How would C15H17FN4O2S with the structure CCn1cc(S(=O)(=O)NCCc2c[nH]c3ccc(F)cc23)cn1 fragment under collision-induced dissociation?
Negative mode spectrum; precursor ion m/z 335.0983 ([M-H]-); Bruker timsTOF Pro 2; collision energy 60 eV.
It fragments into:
67.030;22 C3H3N2-, 77.966;1000 NO2S-,
78.974;36 HNO2S-, 79.981;26 H2NO2S-,
95.062;418 C5H7N2-, 117.985;244,
146.002;27 C3H4N3O2S-, 174.034;40 C5H8N3O2S-
Ion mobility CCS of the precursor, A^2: 167.2
